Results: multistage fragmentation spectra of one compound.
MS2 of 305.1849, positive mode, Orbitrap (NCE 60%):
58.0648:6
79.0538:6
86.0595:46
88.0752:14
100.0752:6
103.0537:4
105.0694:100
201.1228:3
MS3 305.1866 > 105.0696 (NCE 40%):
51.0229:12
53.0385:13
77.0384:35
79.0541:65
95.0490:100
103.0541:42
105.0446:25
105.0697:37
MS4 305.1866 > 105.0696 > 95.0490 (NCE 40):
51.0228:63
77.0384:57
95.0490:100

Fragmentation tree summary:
C17H25N2O3+ -(C9H16N2O3)-> C8H9+
ADDUCT	[M+H]+
FORMULA	C17H24N2O3
SMILES	CC(c1ccccc1)N1CCOC(C(=O)N2CCOCC2)C1
NAME	2-(morpholine-4-carbonyl)-4-(1-phenylethyl)morpholine
